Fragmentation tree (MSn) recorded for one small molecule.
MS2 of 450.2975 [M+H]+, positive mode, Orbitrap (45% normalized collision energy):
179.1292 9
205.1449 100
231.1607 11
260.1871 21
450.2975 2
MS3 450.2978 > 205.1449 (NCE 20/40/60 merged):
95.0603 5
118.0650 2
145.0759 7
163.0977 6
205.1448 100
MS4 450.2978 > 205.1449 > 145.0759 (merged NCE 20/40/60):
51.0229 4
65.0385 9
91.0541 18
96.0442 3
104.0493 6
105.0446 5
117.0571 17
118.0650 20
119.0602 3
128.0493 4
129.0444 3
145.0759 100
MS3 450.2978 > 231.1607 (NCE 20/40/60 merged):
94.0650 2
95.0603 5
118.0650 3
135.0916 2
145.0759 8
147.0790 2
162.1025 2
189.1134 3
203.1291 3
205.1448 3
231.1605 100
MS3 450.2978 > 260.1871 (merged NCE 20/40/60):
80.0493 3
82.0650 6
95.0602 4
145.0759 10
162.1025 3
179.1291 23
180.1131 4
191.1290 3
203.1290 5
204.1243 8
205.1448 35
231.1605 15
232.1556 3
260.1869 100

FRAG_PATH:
C25H36N7O+ -(C14H19N3O)-> C11H17N4+ -(C2H8N2)-> C9H9N2+
C25H36N7O+ -(C12H17N3O)-> C13H19N4+
C25H36N7O+ -(C11H14N2O)-> C14H22N5+
Question: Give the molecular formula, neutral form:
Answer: C25H35N7O
Question: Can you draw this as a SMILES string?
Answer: C1CN(c2nc(C)cc(N3CCCC3)n2)CCN1CC(=O)N1CCN(c2ccccc2)CC1
